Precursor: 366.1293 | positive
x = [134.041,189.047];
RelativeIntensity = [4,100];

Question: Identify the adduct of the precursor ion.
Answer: [M+H]+
Question: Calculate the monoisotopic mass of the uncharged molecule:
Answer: 365.1209
Question: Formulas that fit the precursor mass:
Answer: C17H20FN3O3S (+3.0 ppm), C17H20F5NS (-4.5 ppm), C14H24NO8P (-5.3 ppm), C12H21ClFN7OS (+5.3 ppm), C10H21F2N3O9 (-7.0 ppm); 99 CHNOPSFCl formulas within 10 ppm
Question: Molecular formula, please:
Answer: C17H20FN3O3S
Question: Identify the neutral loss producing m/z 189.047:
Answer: C7H15NO2S
Question: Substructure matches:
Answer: amide, sulfone, benzene ring, piperidine, pyrazole, aryl fluoride
Question: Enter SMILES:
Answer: C1C(CS(C)(=O)=O)CCCN1C(=O)c1ccn(-c2ccc(F)cc2)n1
Question: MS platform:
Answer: Bruker timsTOF Pro 2
Question: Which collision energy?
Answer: 40 eV
Question: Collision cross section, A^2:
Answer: 256.8
